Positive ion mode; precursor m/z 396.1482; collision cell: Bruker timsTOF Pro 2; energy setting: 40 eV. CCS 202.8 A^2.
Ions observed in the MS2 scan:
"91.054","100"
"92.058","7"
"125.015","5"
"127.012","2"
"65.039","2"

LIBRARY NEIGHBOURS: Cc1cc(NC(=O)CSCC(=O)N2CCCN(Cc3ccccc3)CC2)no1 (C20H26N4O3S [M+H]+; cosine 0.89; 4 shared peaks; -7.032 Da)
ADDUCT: [M+H]+
CANDIDATE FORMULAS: C12H22F5N5O2S (-1.3 ppm), C14H20F3N5O5 (-1.8 ppm), C22H22ClN3O2 (+2.2 ppm), C17H20ClF2N7 (-7.0 ppm), C23H25NOS2 (+8.0 ppm); 123 CHNOPSFCl formulas within 10 ppm
FORMULA: C22H22ClN3O2
FRAGMENTS: 125.015 C7H6Cl+; 91.054 C7H7+
SMILES: CC(C)C(NC(=O)c1ccc(=O)n(Cc2ccccc2)n1)c1ccc(Cl)cc1
